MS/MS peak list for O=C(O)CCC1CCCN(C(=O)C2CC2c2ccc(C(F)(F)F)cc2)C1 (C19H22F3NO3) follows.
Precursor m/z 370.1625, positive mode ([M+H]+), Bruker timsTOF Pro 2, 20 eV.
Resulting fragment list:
```
370.163 | 100%
352.153 | 16%
213.053 | 77%
193.046 | 4%
158.118 | 12%
140.108 | 62%
```
CCS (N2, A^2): 188.9
